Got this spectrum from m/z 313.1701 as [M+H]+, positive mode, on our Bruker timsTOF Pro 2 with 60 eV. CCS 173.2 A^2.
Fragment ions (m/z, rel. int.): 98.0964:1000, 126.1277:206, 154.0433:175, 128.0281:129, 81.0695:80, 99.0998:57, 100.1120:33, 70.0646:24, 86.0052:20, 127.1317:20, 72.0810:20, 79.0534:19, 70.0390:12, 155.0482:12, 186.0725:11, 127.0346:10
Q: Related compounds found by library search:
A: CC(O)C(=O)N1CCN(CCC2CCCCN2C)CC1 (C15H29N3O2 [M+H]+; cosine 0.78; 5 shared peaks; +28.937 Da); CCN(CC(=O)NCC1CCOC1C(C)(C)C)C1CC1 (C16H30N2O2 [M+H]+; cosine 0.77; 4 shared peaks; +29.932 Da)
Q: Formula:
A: C14H24N4O2S
Q: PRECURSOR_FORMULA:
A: C14H25N4O2S+
Q: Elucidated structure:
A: COCCn1cnnc1SC(C)C(=O)N1CCCCCC1
Q: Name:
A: 1-(azepan-1-yl)-2-{[4-(2-methoxyethyl)-4H-1,2,4-triazol-3-yl]sulfanyl}propan-1-one
